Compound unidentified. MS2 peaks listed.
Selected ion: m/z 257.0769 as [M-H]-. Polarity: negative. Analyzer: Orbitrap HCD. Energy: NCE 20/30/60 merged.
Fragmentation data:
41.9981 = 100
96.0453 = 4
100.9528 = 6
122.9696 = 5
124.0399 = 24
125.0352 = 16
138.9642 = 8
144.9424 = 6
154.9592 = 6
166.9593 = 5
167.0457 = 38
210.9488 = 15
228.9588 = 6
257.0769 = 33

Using [M-H]-, the arithmetic 257.0769 + 1.0073 gives 258.0842 Da for M.
Within 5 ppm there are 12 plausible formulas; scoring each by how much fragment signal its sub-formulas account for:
C11H15FN2O2S +1.4 ppm, 61%
C10H14N2O6 -3.9 ppm, 77%
C6H10F4N6O -4.1 ppm, 44%
m/z 167.0457: C7H7N2O3- (C10H14N2O6); unassigned (C11H15FN2O2S).
The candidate C10H14N2O6 wins on explained fragment intensity; error -3.9 ppm, RDBE 5.
Product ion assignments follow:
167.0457 C7H7N2O3-, loss of C3H6O3
125.0352 C5H5N2O2-, loss of an anhydropentose (C5H8O4)
124.0399 C6H6NO2-, loss of C4H7NO4
41.9981 CNO-, loss of C9H13NO5; cyanate
The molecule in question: 5-Methyluridine (C10H14N2O6), SMILES C1(O)C(CO)OC(n2cc(C)c(=O)[nH]c2=O)C1O.
